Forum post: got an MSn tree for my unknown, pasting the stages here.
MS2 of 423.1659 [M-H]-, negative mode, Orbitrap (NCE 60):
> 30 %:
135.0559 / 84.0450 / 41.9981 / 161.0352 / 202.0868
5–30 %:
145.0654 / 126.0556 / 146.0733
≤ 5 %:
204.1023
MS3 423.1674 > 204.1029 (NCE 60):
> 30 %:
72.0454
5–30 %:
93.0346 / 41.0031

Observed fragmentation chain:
C22H23N4O5- -(C10H9N3O3)-> C12H14NO2-
{"formula": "C22H24N4O5", "smiles": "COc1ccc(C2C(C(=O)Nc3cccc(C(=O)NC(N)=O)c3)CCC(=O)N2C)cc1"}
